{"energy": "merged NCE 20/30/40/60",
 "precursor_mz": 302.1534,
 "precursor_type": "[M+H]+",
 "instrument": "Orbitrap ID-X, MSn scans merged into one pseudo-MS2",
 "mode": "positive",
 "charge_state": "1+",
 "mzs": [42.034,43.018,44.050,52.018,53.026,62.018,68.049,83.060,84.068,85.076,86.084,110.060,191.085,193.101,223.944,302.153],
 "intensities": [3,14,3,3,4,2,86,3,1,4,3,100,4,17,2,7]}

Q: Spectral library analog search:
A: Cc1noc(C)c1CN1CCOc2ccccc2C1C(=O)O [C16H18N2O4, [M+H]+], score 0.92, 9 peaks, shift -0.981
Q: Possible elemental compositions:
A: C13H23N3O3S (+0.4 ppm), C21H19NO (-1.8 ppm), C16H19F4N (+2.5 ppm), C13H21ClFN5 (-2.7 ppm), C8H24ClN7OS (+3.2 ppm); 14 CHNOPSFCl formulas within 5 ppm
Q: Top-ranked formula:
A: C13H23N3O3S
Q: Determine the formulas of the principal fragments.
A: 193.101 C7H17N2O2S+; 110.060 C6H8NO+; 85.076 C4H9N2+; 68.049 C4H6N+; 53.026 C3H3N+
Q: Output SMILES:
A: CCCS(=O)(=O)N1CCN(Cc2c(C)noc2C)CC1
